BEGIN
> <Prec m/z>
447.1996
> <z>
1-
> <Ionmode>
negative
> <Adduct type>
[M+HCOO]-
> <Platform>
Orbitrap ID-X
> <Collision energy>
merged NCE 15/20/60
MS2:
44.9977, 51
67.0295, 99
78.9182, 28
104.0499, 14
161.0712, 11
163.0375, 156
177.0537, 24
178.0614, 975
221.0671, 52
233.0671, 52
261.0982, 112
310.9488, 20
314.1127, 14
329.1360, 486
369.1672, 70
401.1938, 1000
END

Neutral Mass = 402.2016
Precursor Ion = C20H27N6O6-
Fragments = 401.1938 C19H25N6O4-; 369.1672 C18H21N6O3-; 329.1360 C15H17N6O3-; 261.0982 C12H13N4O3-; 233.0671 C10H9N4O3-; 221.0671 C9H9N4O3-; 178.0614 C8H8N3O2-; 67.0295 C3H3N2-
Neutral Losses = CH2O2 (formic acid from the adduct) to 401.1938
Formula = C19H26N6O4
Rdbe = 10
Groups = amide, methoxy, imidazole, pyrimidine
Smiles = n1(CCCOC)c(C(=O)NCCCn2ccnc2)cc2c(=O)n(C)c(=O)n(C)c21
